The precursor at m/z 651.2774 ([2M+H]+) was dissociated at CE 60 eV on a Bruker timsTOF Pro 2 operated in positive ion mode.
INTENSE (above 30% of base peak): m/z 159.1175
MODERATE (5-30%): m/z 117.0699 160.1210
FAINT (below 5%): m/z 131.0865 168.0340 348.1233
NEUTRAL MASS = 325.1348
FORMULA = C16H23NO4S
FRAGMENTS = 159.1175 C12H15+; 117.0699 C9H9+
SMILES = CC(NC(=O)CS(=O)(=O)CCO)c1ccc2c(c1)CCCC2
